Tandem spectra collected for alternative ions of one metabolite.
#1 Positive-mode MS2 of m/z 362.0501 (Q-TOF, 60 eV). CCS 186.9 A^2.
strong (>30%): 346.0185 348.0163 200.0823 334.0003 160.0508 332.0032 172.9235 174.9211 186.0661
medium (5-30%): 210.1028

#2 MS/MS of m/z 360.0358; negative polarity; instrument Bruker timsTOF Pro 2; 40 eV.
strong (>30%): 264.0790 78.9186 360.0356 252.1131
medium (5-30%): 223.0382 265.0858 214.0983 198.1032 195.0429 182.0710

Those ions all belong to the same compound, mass 361.0428 from 362.0501 as [M+H]+, 361.0431 from 360.0358 as [M-H]-.
Write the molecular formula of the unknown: C16H16BrN3O2
Major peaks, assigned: from the [M+H]+ precursor, 346.0185 C15H13BrN3O2+; 332.0032 C14H11BrN3O2+; 200.0823 C11H10N3O+; 172.9235 C5H2BrO2+; 160.0508 C8H6N3O+
Connectivity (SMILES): c1(C(C)(C)C)nc2cc(NC(=O)c3ccc(Br)o3)ccc2[nH]1
